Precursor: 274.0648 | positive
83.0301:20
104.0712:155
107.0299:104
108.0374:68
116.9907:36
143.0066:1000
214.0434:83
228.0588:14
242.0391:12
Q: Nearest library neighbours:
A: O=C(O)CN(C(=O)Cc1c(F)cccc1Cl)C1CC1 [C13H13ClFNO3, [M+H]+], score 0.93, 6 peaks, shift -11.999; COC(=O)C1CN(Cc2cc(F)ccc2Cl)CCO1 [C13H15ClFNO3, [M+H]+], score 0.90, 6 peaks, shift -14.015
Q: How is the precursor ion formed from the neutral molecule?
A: [M+H]+
Q: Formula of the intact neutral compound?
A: C12H13ClFNO3
Q: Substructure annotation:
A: ester, amide, methoxy, benzene ring, aryl fluoride, aryl chloride
Q: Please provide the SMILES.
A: C(C(=O)NC(C)C(=O)OC)c1ccc(F)cc1Cl
Q: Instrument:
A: Bruker timsTOF Pro 2
Q: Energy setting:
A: stepped 20/40/60 eV
Q: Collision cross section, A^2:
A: 154.6
